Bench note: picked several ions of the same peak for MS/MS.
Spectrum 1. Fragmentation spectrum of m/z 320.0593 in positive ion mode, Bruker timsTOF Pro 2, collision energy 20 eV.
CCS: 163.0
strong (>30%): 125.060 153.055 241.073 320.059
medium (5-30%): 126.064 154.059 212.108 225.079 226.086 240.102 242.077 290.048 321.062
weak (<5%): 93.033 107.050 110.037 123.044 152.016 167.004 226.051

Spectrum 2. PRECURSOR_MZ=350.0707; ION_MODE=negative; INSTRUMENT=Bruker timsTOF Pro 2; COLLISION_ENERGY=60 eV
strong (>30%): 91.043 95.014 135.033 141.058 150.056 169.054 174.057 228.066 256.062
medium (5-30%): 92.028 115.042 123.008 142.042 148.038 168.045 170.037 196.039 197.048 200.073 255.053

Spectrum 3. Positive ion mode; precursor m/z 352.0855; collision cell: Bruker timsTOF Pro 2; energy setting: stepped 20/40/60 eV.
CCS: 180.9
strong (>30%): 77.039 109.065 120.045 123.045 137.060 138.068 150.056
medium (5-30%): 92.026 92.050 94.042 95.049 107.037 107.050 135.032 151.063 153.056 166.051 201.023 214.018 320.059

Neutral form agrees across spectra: 351.0782 from 320.0593 as [M+H-CH3OH]+, 351.0780 from 350.0707 as [M-H]-, 351.0782 from 352.0855 as [M+H]+.
Question: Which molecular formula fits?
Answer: C16H17NO6S
Question: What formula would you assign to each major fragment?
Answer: from the [M+H-CH3OH]+ precursor, 290.048 C14H12NO4S+; 167.004 C7H5NO2S+; 125.060 C7H9O2+; 107.050 C7H7O+; 93.033 C6H5O+
Question: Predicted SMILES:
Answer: COC(=O)c1cccc(NS(=O)(=O)c2cc(OC)ccc2OC)c1
